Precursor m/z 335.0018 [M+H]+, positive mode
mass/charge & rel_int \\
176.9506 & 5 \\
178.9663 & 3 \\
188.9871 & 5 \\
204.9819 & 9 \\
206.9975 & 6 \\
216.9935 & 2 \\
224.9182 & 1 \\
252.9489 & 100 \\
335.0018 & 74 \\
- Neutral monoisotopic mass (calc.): 333.9946
- Candidate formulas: C13H9F3O3S2 (0.0 ppm), C12H12Cl2N2O3S (-0.1 ppm), C11HClF2N8O (+4.6 ppm); 55 CHNOPSFCl formulas within 5 ppm
- Molecular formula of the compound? C12H12Cl2N2O3S
- Give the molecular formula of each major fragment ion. 252.9489 C8H7Cl2O3S+, 188.9871 C8H7Cl2O+
- Precursor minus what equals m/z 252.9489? C4H6N2
- SMILES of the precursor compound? c1c(Cl)c(S(=O)(=O)n2ccnc2C)cc(Cl)c1OCC
- Instrument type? Orbitrap ID-X
- CE: NCE 20
